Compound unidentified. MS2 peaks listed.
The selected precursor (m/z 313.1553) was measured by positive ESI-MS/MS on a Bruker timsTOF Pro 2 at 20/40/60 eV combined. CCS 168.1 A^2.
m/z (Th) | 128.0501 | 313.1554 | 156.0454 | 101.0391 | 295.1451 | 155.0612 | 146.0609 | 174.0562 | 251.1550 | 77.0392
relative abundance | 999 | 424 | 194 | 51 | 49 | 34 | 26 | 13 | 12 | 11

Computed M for [M+H]+: 313.1553 - 1.0073 = 312.1480
The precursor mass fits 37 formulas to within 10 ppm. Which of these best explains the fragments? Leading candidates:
C11H20N8OS -0.2 ppm, 83%
C18H20N2O3 +2.0 ppm, 100%
C8H18F2N8O3 +3.3 ppm, 96%
Going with C18H20N2O3 here - most fragments fit it, +2.0 ppm off, RDBE 10.
Diagnostic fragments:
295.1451 C18H19N2O2+, loss of water (H2O)
156.0454 C10H6NO+, loss of C8H15NO2
155.0612 C10H7N2+, loss of C8H14O3
128.0501 C9H6N+, loss of C9H15NO3
With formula C18H20N2O3, the structure that explains the spectrum is O=C(O)CCC1CCCCN1C(=O)c1nccc2ccccc12.
Stereochemistry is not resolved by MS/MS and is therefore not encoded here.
